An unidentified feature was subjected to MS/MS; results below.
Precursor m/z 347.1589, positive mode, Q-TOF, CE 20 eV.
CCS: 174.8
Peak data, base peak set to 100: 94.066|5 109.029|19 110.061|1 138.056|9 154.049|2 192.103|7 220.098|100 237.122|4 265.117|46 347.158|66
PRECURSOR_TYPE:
[M+H]+
Deduce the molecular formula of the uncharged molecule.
C16H21F3N2O3
Structure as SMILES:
CCN(CC(F)(F)F)C(=O)C1CCCN(C(=O)c2ccc(C)o2)C1
